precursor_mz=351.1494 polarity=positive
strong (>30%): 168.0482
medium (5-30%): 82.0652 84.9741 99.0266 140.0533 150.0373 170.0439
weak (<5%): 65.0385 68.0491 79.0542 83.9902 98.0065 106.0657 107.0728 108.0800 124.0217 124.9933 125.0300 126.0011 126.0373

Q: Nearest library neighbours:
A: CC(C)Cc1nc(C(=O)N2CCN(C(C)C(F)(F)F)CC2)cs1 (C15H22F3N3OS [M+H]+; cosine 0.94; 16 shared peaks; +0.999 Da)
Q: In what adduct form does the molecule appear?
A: [M+H]+
Q: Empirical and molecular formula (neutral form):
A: C16H22N4O3S
Q: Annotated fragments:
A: 168.0482 C8H10NOS+, 140.0533 C7H10NS+, 82.0652 C5H8N+
Q: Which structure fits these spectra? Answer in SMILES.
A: COC1CC(c2nnc(C)o2)N(C(=O)c2csc(CC(C)C)n2)C1
Q: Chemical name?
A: 2-[(2R,4S)-4-methoxy-1-[2-(2-methylpropyl)-1,3-thiazole-4-carbonyl]pyrrolidin-2-yl]-5-methyl-1,3,4-oxadiazole
Q: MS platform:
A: Bruker timsTOF Pro 2
Q: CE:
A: 60 eV
Q: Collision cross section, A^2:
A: 181.4
